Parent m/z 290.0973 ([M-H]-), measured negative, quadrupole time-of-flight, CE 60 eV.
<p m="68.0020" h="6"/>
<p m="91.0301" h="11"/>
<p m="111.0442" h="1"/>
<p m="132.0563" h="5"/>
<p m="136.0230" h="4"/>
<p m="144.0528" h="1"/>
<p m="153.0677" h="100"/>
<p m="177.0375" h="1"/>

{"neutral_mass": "291.1041", "candidate_formulas": "C8H16F3N3O5 (+1.3 ppm), C14H17N3O2S (+1.5 ppm), C11H15F2N3O4 (+5.2 ppm), C11H16ClF2N5 (-5.7 ppm), C14H14FN3O3 (+9.1 ppm); 36 CHNOPSFCl formulas within 10 ppm", "formula": "C14H17N3O2S", "smiles": "Cn1cccc1-c1csc(NC(=O)C2CCOCC2)n1"}
